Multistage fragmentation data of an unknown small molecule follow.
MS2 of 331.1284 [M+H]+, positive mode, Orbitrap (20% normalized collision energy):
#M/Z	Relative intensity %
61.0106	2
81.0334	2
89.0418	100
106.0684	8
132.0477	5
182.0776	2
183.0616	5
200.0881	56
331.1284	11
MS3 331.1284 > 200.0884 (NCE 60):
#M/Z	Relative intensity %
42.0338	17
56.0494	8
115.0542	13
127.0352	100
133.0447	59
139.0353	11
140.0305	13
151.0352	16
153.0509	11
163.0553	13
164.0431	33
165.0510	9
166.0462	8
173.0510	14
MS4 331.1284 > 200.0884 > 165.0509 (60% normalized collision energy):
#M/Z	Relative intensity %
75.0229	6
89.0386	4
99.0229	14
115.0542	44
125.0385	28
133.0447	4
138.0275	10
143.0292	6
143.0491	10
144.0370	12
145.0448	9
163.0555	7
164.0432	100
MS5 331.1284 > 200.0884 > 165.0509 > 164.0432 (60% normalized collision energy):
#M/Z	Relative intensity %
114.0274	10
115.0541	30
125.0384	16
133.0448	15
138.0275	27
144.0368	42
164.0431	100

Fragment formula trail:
C15H21F2N2O2S+ -(C5H9NOS)-> C10H12F2NO+ -(H5NO)-> C10H7F2+ -(H)-> C10H6F2+
Empirical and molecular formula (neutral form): C15H20F2N2O2S
Output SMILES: CSCC(C)NC(=O)NC1CCOC1c1ccc(F)c(F)c1
